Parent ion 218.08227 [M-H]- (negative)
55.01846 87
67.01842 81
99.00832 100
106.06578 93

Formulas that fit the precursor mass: C12H13NO3 (0.0 ppm), C10H15F2NS (+1.0 ppm), C7H14ClN5O (+3.9 ppm), C6H14N5O2P (+4.7 ppm). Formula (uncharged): C12H13NO3. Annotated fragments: 106.06578 C7H8N-, 99.00832 C4H3O3-, 67.01842 C4H3O-, 55.01846 C3H3O-. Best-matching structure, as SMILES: Cc1ccccc1N1CC(C(=O)O)CC1=O. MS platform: Orbitrap ID-X. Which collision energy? 60% (normalized).
